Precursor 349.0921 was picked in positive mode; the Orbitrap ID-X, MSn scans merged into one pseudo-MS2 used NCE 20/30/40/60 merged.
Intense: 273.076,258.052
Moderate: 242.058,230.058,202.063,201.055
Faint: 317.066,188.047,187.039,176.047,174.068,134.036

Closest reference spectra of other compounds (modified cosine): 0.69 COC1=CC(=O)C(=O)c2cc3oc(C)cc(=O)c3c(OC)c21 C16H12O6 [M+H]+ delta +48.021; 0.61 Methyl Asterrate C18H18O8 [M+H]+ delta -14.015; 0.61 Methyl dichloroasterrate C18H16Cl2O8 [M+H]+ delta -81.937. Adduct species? [M+H]+. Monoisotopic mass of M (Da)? 348.0845. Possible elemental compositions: C17H16O8 (+0.9 ppm), C13H20F4O2S2 (+2.1 ppm), C10H13F5N4O4 (-2.5 ppm), C11H17FN6O2S2 (+2.8 ppm), C15H21FO4S2 (-4.9 ppm); 56 CHNOPSFCl formulas within 5 ppm. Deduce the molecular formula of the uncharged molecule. C17H16O8. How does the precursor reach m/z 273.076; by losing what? C2H4O3. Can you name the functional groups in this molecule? carboxylic acid; ester; phenol; methoxy; benzene ring. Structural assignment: COC(=O)c1c(O)cc(C)cc1Oc1c(OC)cc(O)cc1C(=O)O.
